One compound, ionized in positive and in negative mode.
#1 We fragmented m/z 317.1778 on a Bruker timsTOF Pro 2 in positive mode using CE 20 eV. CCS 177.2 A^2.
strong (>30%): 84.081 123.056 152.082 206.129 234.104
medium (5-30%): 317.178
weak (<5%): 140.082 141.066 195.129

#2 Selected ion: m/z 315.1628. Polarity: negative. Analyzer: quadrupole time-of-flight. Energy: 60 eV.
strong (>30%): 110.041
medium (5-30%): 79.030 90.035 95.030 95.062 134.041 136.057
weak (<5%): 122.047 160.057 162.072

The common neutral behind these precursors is 316.1705 from 317.1778 as [M+H]+; 316.1701 from 315.1628 as [M-H]-.
FORMULA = C17H21FN4O
FRAGMENTS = from the [M-H]- precursor, 136.057 C8H7FN-; 134.041 C8H5FN-; 110.041 C6H5FN-; 95.030 C6H4F-; 90.035 C6H4N-
SMILES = Cc1[nH]nc(C(=O)N2CCC(Nc3ccc(F)cc3)CC2)c1C
